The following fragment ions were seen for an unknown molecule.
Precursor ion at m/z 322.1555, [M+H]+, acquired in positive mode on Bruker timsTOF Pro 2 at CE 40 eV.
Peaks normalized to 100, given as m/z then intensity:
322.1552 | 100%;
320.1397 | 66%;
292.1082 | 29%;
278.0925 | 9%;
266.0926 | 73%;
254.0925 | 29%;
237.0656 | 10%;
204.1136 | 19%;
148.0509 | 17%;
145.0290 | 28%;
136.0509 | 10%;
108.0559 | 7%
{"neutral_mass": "321.1477", "precursor_ion": "C19H20N3O2+", "fragments": "292.1082 C17H14N3O2+; 266.0926 C15H12N3O2+; 254.0925 C14H12N3O2+", "formula": "C19H19N3O2", "rdbe": "12", "groups": "amide, aniline nitrogen, benzene ring, pyridine, piperidine, furan", "smiles": "O=C(Nc1ccc(N2CCCCC2)nc1)c1cc2ccccc2o1", "name": "N-[6-(piperidin-1-yl)pyridin-3-yl]-1-benzofuran-2-carboxamide"}
